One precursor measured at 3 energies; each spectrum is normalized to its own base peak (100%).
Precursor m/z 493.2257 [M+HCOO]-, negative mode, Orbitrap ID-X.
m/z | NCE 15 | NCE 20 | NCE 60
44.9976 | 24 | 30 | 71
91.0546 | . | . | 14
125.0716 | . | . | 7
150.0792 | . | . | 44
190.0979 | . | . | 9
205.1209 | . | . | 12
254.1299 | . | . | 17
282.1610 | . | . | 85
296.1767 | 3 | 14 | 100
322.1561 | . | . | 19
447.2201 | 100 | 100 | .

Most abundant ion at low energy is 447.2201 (C26H28FN4O2-); at high energy it is 296.1767 (C18H22N3O-).
Main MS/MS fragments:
447.2201 C26H28FN4O2-, 322.1561 C19H20N3O2-, 296.1767 C18H22N3O-, 282.1610 C17H20N3O-, 254.1299 C15H16N3O-, 150.0792 C8H10N2O-, 91.0546 C7H7-
Suggest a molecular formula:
C26H29FN4O2
Structural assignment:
CC(C)c1nc2c(c(=O)n1CC(=O)NCc1ccc(F)cc1)CCN(Cc1ccccc1)C2
